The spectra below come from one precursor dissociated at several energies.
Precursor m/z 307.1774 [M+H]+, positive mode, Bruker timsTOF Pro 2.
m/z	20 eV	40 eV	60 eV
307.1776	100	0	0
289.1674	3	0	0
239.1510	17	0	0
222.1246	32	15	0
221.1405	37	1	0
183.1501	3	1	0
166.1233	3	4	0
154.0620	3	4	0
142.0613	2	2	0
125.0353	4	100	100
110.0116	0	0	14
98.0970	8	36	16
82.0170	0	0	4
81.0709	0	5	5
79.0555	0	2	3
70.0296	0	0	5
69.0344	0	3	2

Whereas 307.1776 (C15H23N4O3+) is the most intense fragment under gentle conditions, 125.0353 (C5H5N2O2+) prevails under harsh ones.
Q: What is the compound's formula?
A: C15H22N4O3
Q: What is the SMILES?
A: n1[nH]c(OC)cc1C(=O)N1CCCCC(NC(=O)C2CC2)C1
Q: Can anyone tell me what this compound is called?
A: N-[(3S)-1-(5-methoxy-1H-pyrazole-3-carbonyl)azepan-3-yl]cyclopropanecarboxamide
